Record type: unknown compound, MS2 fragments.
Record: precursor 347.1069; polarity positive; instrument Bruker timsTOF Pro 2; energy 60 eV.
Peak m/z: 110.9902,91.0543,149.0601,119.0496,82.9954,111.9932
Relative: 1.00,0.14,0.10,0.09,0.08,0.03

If [M+H]+ is correct, the neutral compound is 347.1069 - 1.0073 = 346.0996 Da.
Mass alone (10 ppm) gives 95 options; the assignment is C17H18N2O4S, error +2.6 ppm, RDBE 10.
Product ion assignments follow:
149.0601 C9H9O2+, loss of C8H10N2O2S
119.0496 C8H7O+, loss of C9H12N2O3S
110.9902 C5H3OS+, loss of C12H16N2O3
91.0543 C7H7+, loss of C10H12N2O4S; benzyl/tropylium
82.9954 C4H3S+, loss of C13H16N2O4
Answer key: N-[2-(1,3-dioxaindan-5-yl)ethyl]-3-[(thiophen-3-yl)formamido]propanamide (C17H18N2O4S); SMILES O=C(CCNC(=O)c1ccsc1)NCCc1ccc2c(c1)OCO2
